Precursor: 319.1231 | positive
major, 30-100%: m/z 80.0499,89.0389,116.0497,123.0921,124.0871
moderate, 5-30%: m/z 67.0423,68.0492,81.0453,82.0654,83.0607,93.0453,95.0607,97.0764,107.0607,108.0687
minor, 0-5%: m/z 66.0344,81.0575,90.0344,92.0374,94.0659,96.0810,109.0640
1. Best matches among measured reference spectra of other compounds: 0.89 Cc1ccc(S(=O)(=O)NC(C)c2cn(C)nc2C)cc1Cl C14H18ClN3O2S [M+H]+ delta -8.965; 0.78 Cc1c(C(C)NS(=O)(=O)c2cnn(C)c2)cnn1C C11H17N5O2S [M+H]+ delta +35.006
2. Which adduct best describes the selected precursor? [M+H]+
3. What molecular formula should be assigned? C15H18N4O2S
4. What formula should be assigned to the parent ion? C15H19N4O2S+
5. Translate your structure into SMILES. Cc1cc(C#N)ccc1S(=O)(=O)NC(C)c1cn(C)nc1C
6. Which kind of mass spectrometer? Bruker timsTOF Pro 2
7. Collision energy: 60 eV
8. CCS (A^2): 178.4
